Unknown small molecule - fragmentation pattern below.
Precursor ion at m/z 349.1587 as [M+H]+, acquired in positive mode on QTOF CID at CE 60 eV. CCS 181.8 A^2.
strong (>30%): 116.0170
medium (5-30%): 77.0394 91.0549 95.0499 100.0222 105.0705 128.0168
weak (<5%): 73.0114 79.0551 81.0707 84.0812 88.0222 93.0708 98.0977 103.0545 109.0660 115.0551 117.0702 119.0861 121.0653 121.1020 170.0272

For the [M+H]+ case the neutral comes to 349.1587 - 1.0073 = 348.1514 Da.
formula_candidates=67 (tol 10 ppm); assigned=C18H24N2O3S; error=+1.9 ppm; rdbe=8
Identify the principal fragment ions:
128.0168 C5H6NOS+, loss of C13H19NO2
116.0170 C4H6NOS+, loss of C14H19NO2
105.0705 C8H9+, loss of C10H16N2O3S
100.0222 C4H6NS+, loss of C14H19NO3
95.0499 C6H7O+, loss of C12H18N2O2S
93.0708 C7H9+, loss of C11H16N2O3S
91.0549 C7H7+, loss of C11H18N2O3S
79.0551 C6H7+, loss of C12H18N2O3S
77.0394 C6H5+, loss of C12H20N2O3S
Observed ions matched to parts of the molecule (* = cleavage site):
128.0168 *Cn1c(C)csc1=O
116.0170 *n1c(C)csc1=O
95.0499 *C(*)c1ccc(C)o1
Answer: C18H24N2O3S, Cc1ccc(C2CCCCCN2C(=O)CCn2c(C)csc2=O)o1
